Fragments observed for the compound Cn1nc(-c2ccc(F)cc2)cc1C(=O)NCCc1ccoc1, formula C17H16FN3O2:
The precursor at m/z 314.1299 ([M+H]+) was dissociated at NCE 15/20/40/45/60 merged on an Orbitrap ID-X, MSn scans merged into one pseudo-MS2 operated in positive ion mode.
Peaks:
s > 30 %: [314.1299 [C17H17FN3O2+]]
m 5–30 %: [232.0884 [C12H11FN3O+],203.0616 [C11H8FN2O+],177.0823 [C10H10FN2+],134.0399,107.0290,95.0490 [C6H7O+],67.0542 [C5H7+]]
w ≤ 5 %: [220.0881 [C11H11FN3O+],176.0746 [C10H9FN2+],175.0667 [C10H8FN2+],148.0556,136.0557,135.0478,109.0447 [C7H6F+],56.0131 [C2H2NO+]]
